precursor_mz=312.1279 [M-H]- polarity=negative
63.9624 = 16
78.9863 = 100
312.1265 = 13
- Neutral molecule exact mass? 313.1348
- Which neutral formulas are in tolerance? C15H23NO4S (+1.3 ppm), C19H15N5 (+7.8 ppm), C11H16F5N5 (+8.3 ppm), C11H19N7O2S (+9.8 ppm); 33 CHNOPSFCl formulas within 10 ppm
- Formula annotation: C15H23NO4S
- Precursor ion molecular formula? C15H22NO4S-
- Structural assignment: CCc1oc(C(=O)NC2CCCCC2S(C)(=O)=O)cc1C
- Which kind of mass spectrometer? Bruker timsTOF Pro 2
- Energy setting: 20/40/60 eV combined
- CCS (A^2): 179.5
